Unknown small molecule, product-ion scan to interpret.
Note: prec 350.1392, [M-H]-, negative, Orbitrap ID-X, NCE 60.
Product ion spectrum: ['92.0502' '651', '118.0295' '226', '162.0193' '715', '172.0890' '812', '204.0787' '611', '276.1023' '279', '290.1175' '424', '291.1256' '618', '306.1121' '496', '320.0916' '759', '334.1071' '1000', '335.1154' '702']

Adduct [M-H]- -> M = 350.1392 + 1.0073 = 351.1465 Da
Considering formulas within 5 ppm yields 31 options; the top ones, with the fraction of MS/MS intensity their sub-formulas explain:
C11H19F2N7O4 -0.5 ppm, 90%
C16H22ClN5O2 +0.8 ppm, 100%
C21H21NO4 -1.7 ppm, 100%
Rather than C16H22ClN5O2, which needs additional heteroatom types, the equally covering C21H21NO4 is selected (-1.7 ppm, RDBE 12).
Interpretation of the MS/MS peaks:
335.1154 C20H17NO4-, loss of a methyl radical (CH3)
334.1071 C20H16NO4-, loss of CH4
320.0916 C19H14NO4-, loss of C2H6
306.1121 C19H16NO3-, loss of C2H4O
291.1256 C19H17NO2-, loss of C2H3O2
290.1175 C19H16NO2-, loss of C2H4O2
172.0890 C12H12O-, loss of C9H8NO3
162.0193 C8H4NO3-, loss of C13H16O
92.0502 C6H6N-, loss of C15H14O4
Candidate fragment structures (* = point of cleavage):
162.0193 *C(=O)Nc1ccc(C(=O)O)cc1
92.0502 *Nc1ccc(*)cc1
Compound: CC1(C)C(=O)C(C)(C)c2cc(C(=O)Nc3ccc(C(=O)O)cc3)ccc21; Formula: C21H21NO4
